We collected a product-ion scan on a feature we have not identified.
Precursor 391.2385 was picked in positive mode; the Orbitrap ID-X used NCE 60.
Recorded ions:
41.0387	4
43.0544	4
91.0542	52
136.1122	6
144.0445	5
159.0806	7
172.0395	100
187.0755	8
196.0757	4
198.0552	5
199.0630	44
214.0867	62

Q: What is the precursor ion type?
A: [M+H]+
Q: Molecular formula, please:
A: C25H30N2O2
Q: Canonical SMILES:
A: CC(C)c1cc(C=C(C#N)C(=O)NCCCc2ccccc2)cc(C(C)C)c1O
